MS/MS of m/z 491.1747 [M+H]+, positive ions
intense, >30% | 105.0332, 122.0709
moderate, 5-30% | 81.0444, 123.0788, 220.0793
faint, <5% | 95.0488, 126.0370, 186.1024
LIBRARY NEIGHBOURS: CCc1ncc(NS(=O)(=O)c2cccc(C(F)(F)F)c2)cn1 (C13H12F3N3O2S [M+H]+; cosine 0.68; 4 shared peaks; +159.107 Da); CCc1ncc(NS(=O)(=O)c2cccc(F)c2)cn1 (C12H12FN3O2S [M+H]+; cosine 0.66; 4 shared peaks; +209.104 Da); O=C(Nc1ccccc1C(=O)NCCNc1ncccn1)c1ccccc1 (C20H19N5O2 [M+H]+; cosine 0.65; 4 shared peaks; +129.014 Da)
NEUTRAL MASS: 490.1675
CANDIDATE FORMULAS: C26H26N4O4S (-0.1 ppm), C20H25F3N4O7 (-0.2 ppm), C19H32ClN6O3PS (-1.7 ppm), C14H31Cl2F3N6O5 (-2.2 ppm), C26H23FN4O5 (+4.4 ppm); 188 CHNOPSFCl formulas within 5 ppm
FORMULA: C26H26N4O4S
PRECURSOR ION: C26H27N4O4S+
CLASS: Benzene and substituted derivatives / Benzoic acids and derivatives
GROUPS: ester; thioether; benzene ring; pyrimidine
SMILES: CC(=C(CCOC(=O)c1ccccc1)SC(=O)c1ccccc1)N(C=O)Cc1cnc(C)nc1N
NAME: Bentiamine
INSTRUMENT: Orbitrap ID-X
COLLISION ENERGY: NCE 45
